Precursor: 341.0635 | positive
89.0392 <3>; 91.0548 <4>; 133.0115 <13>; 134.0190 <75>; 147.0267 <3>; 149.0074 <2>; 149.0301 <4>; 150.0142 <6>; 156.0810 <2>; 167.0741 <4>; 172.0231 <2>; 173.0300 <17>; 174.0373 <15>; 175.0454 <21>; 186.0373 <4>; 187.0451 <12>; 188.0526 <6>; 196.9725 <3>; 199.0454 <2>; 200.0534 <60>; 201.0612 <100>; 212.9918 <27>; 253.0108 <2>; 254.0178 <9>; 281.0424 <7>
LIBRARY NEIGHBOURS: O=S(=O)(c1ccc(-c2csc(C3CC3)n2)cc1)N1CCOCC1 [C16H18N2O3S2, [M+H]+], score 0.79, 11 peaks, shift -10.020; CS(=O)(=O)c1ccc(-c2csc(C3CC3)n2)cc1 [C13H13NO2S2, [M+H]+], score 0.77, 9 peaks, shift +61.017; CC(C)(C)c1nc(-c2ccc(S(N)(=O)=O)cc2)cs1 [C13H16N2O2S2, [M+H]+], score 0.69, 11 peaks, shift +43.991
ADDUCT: [M+H]+
CANDIDATE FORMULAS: C14H16N2O4S2 (+3.2 ppm), C14H16F4OS2 (-4.8 ppm), C15H12F3N2O2P (-7.7 ppm); 119 CHNOPSFCl formulas within 10 ppm
FORMULA: C14H16N2O4S2
FRAGMENTS: 200.0534 C12H10NS+; 175.0454 C10H9NS+; 174.0373 C10H8NS+
GROUPS: ester, methoxy, sulfonamide, benzene ring, thiazole
SMILES: COC(=O)CCCc1nc(-c2ccc(S(N)(=O)=O)cc2)cs1
INSTRUMENT: Bruker timsTOF Pro 2
COLLISION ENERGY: 60 eV
CCS: 180.7
